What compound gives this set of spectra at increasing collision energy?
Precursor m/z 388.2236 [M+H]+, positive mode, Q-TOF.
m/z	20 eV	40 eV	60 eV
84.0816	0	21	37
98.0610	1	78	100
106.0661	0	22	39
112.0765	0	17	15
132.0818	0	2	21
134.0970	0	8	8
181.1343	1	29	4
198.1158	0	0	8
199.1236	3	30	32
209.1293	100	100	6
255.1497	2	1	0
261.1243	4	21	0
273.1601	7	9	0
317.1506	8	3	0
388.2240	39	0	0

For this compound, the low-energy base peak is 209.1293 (C11H17N2O2+) and the high-energy base peak is 98.0610 (C5H8NO+).
1. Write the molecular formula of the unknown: C21H29N3O4
2. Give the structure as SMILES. CC(Cc1ccc(NC(=O)C2CCCN(C(=O)N3CCCC3)C2)cc1)C(=O)O
